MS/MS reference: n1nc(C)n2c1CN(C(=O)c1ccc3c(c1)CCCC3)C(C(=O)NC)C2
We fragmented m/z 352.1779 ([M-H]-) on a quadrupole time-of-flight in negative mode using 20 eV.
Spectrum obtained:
163.0619 21 C7H7N4O-
200.1059 10
257.1296 100 C15H17N2O2-
295.1581 7 C17H19N4O-
Ion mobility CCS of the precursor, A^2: 195.1
